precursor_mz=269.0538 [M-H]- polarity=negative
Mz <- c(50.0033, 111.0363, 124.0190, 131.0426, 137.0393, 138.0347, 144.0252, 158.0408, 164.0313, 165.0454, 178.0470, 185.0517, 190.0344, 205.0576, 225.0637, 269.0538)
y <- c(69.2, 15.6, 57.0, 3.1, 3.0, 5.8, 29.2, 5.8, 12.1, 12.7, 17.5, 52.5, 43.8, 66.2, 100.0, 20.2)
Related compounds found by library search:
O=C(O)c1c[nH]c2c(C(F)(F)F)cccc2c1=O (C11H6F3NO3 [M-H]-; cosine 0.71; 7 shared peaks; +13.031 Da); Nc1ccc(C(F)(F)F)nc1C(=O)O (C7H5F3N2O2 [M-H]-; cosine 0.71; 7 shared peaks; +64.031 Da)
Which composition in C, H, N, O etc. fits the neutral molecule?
C12H9F3N2O2
Can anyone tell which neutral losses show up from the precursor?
CO2 (carbon dioxide) to 225.0637
Give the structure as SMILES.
Cc1nn(-c2cccc(F)c2)c(C(F)F)c1C(=O)O
What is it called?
5-(difluoromethyl)-1-(3-fluorophenyl)-3-methyl-1H-pyrazole-4-carboxylic acid
Instrument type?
Orbitrap ID-X, MSn scans merged into one pseudo-MS2
CE:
merged NCE 15/20/40/60
